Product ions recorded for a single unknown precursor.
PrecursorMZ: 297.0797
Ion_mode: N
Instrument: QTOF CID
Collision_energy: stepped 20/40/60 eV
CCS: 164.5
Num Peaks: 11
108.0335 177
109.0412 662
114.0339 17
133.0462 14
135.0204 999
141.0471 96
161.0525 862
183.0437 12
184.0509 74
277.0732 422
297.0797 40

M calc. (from [M-H]-): 297.0797 + 1.0073 = 298.0870 Da
43 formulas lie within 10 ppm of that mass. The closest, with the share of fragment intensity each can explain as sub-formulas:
C15H11FN4O2 +1.3 ppm, 99%
C12H12F2N4O3 -2.6 ppm, 99%
C10H12ClFN8 +4.1 ppm, 99%
Fragment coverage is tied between C15H11FN4O2 and C12H12F2N4O3; the assignment is C15H11FN4O2 (+1.3 ppm, RDBE 12).
Major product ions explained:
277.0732 C15H9N4O2-, loss of hydrogen fluoride (FH)
161.0525 C9H6FN2-, loss of C6H4N2O2
135.0204 C6H3N2O2-, loss of C9H7FN2
109.0412 C5H5N2O-, loss of C10H5FN2O
108.0335 C5H4N2O-, loss of C10H6FN2O
Fragment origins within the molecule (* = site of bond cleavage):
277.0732 *c1ccccc1-c1n[nH]cc1C(=O)Nc1ccncc1O
161.0525 *c1c[nH]nc1-c1ccccc1F
135.0204 *C(=O)Nc1ccncc1O
109.0412 *Nc1ccncc1O
Structure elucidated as O=C(Nc1ccncc1O)c1c[nH]nc1-c1ccccc1F; its formula is C15H11FN4O2.
